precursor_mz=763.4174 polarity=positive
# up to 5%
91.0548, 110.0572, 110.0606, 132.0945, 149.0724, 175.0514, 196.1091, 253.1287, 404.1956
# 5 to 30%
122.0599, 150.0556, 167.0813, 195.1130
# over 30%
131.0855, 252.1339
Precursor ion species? [2M+H]+
What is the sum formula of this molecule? C22H27N3O3
Formula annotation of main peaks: 252.1339 C12H18N3O3+; 195.1130 C10H15N2O2+; 167.0813 C8H11N2O2+; 150.0556 C8H8NO2+; 131.0855 C10H11+; 122.0599 C7H8NO+
Proposed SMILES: CCCNC(=O)Nc1cccc(OCC(=O)NC2CCCc3ccccc32)c1
Instrument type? Bruker timsTOF Pro 2
CE: 60 eV
Collision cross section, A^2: 278.0
